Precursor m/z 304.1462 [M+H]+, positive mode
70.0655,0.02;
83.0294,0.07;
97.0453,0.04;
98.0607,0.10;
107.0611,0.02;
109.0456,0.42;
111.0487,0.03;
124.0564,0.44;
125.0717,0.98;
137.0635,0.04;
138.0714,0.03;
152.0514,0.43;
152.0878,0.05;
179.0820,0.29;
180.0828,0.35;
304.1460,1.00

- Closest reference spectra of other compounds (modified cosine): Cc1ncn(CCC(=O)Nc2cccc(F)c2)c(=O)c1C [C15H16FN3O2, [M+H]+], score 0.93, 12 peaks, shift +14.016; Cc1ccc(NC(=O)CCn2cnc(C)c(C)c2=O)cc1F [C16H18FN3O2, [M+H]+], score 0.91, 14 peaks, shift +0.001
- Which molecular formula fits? C16H18FN3O2
- Identify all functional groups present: amide; benzene ring; pyrimidine; aryl fluoride
- Tentative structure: Cc1ccc(F)cc1NC(=O)CCn1cnc(C)c(C)c1=O
- Which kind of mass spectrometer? Bruker timsTOF Pro 2
- Which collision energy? 20/40/60 eV combined
- CCS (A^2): 174.9
